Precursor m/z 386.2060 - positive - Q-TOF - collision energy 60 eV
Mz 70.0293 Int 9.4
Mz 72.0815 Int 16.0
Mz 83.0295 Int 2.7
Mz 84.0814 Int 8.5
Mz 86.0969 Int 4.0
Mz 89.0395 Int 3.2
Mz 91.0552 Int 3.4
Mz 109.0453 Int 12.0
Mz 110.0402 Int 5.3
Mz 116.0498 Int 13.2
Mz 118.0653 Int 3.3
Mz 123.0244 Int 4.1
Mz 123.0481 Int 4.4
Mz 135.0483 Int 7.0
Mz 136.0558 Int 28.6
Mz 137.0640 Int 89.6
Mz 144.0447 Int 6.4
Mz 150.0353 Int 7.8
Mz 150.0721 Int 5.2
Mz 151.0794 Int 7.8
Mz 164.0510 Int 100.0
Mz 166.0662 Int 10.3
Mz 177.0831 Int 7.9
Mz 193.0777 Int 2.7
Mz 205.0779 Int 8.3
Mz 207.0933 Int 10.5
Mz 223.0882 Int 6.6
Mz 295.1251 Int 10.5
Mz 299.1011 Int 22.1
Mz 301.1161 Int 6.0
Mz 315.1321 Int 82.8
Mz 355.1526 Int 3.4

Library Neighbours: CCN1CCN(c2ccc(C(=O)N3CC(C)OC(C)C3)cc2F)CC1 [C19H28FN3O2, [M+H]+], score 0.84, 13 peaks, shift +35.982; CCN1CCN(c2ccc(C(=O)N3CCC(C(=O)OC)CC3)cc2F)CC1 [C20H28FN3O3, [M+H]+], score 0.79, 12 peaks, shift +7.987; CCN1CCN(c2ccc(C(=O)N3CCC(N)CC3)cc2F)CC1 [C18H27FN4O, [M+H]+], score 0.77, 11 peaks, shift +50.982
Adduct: [M+H]+
Neutral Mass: 385.1977
Candidate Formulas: C19H26F3N3O2 (+2.6 ppm), C16H27N5O6 (+6.7 ppm), C17H34F2NO2PS (-7.5 ppm), C16H35NO5S2 (+7.9 ppm); 63 CHNOPSFCl formulas within 10 ppm
Formula: C19H26F3N3O2
Precursor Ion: C19H27F3N3O2+
Fragments: 315.1321 C15H18F3N2O2+; 299.1011 C14H14F3N2O2+; 164.0510 C9H7FNO+; 137.0640 C8H8FN+; 136.0558 C8H7FN+; 116.0498 C8H6N+; 109.0453 C7H6F+; 72.0815 C4H10N+
Smiles: CCN1CCN(c2ccc(C(=O)N3CCOCC3CC(F)F)cc2F)CC1
